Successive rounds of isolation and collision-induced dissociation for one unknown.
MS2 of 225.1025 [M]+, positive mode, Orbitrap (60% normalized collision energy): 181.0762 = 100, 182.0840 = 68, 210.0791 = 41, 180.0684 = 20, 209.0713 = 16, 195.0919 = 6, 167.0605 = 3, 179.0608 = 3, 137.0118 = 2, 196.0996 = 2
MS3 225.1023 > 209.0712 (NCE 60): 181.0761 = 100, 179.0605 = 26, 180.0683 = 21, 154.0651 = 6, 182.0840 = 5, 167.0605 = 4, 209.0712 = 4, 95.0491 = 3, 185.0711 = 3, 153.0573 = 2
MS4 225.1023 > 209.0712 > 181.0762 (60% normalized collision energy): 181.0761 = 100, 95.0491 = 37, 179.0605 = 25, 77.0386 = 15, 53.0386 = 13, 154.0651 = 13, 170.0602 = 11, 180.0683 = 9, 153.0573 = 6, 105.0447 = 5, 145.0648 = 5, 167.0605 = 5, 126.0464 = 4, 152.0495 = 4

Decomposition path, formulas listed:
C14H13N2O+ -(CH4)-> C13H9N2O+ -(CO)-> C12H9N2+
Neutral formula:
C14H13N2O+
Structure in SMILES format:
COc1cccc2c1nc1ccccc1[n+]2C
Name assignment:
1-methoxy-5-methylphenazin-5-ium
